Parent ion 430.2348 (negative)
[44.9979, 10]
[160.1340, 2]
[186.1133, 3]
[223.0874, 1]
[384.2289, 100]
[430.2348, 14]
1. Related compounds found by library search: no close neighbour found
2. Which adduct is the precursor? [M+HCOO]-
3. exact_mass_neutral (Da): 385.2365
4. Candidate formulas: C22H31N3O3 (+0.1 ppm), C14H35N5O5S (+1.8 ppm), C18H35F3NO2P (+2.2 ppm); 22 CHNOPSFCl formulas within 5 ppm
5. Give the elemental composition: C22H31N3O3
6. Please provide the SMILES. CC(NC(=O)NC(CO)CC(O)C(C)(C)C)c1ccc(-c2ccncc2)cc1
7. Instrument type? Orbitrap ID-X
8. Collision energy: NCE 15
